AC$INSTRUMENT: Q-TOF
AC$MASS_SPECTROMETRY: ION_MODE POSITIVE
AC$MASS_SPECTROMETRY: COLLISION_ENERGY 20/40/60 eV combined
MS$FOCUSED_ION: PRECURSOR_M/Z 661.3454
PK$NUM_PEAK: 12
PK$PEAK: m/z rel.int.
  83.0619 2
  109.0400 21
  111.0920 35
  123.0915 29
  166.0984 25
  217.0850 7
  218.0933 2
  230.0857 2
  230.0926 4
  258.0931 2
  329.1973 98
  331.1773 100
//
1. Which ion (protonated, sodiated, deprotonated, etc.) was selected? [2M+H]+
2. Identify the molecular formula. C17H22N4O3
3. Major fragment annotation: 331.1773 C17H23N4O3+, 123.0915 C7H11N2+, 109.0400 C5H5N2O+
4. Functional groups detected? amide; benzene ring; pyrazole
5. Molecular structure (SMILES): CC(C)CNC(=O)COc1ccc(NC(=O)c2cnn(C)c2)cc1
6. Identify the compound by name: 1-methyl-N-(4-{[(2-methylpropyl)carbamoyl]methoxy}phenyl)-1H-pyrazole-4-carboxamide
